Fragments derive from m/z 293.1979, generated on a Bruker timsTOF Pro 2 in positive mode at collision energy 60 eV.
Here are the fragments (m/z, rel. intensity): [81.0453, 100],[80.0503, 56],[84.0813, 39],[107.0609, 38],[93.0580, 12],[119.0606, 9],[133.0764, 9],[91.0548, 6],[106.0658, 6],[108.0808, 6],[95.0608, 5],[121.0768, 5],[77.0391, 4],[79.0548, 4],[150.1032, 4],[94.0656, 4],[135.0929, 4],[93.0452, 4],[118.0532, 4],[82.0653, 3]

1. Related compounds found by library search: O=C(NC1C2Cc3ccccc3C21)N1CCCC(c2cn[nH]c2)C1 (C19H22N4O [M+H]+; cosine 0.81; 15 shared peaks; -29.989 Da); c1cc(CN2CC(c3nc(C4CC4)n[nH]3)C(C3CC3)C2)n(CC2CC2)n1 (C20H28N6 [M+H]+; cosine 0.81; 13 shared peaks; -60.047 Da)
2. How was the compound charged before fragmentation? [M+H]+
3. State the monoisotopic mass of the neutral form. 292.1899
4. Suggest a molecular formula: C15H24N4O2
5. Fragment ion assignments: 107.0609 C6H7N2+; 93.0580 C6H7N+; 84.0813 C5H10N+; 81.0453 C4H5N2+; 80.0503 C5H6N+
6. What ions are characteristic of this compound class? 84.0813 = tetrahydropyridinium (piperidine type)
7. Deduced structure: n1cc(C2CCCCN2C(=O)NC(COC)C2CC2)c[nH]1
